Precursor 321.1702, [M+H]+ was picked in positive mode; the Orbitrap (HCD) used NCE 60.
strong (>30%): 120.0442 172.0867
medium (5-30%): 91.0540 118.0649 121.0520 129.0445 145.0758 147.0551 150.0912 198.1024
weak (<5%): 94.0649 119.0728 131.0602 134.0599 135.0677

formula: C19H20N4O
fragments: 198.1024 C12H12N3+; 172.0867 C10H10N3+; 145.0758 C9H9N2+; 121.0520 C7H7NO+; 120.0442 C7H6NO+
smiles: COc1ccccc1N1CCN(c2cnc3ccccc3n2)CC1
